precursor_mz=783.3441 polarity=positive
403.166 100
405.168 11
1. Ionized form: [2M+Na]+
2. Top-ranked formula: C19H28N2O4S
3. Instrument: Bruker timsTOF Pro 2
4. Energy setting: 20 eV
5. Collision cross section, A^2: 275.9
